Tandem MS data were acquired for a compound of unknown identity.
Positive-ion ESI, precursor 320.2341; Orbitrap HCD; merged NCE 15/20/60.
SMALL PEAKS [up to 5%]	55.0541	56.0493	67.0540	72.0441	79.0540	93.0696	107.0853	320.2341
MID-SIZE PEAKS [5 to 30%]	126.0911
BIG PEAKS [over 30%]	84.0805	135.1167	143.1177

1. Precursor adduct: [M+H]+
2. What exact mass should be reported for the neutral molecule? 319.2260
3. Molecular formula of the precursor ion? C18H30N3O2+
4. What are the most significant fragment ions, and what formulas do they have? 143.1177 C7H15N2O+, 135.1167 C10H15+, 126.0911 C7H12NO+, 93.0696 C7H9+, 84.0805 C5H10N+
5. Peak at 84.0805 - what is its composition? C5H10N+
6. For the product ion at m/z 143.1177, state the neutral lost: C11H15NO
7. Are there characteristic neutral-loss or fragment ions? 84.0805 = tetrahydropyridinium (piperidine type)
8. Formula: C18H29N3O2
9. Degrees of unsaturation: 6
10. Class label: Piperidines / N-acylpiperidines
11. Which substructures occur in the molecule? amide, urea, piperidine
12. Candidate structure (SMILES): CC(=O)N1CCC(NC(=O)NC23CC4CC(CC(C4)C2)C3)CC1
